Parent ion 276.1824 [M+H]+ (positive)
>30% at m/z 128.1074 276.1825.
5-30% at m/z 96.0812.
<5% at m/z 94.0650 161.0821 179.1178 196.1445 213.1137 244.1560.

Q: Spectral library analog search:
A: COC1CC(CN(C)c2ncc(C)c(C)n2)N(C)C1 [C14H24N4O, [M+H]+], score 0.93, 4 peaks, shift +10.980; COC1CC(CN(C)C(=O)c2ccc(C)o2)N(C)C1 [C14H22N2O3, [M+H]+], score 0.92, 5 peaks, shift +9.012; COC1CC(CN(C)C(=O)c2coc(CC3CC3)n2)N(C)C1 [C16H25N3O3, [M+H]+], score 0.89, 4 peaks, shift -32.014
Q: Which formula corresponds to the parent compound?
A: C14H21N5O
Q: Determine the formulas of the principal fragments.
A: 244.1560 C13H18N5+; 128.1074 C7H14NO+; 96.0812 C6H10N+
Q: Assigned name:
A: 2-({[(2S,4S)-4-methoxy-1-methylpyrrolidin-2-yl]methyl}(methyl)amino)-6-methylpyrimidine-4-carbonitrile
Q: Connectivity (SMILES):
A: COC1CC(CN(C)c2nc(C)cc(C#N)n2)N(C)C1
Q: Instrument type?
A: Bruker timsTOF Pro 2
Q: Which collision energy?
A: 20 eV
Q: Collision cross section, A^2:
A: 159.3
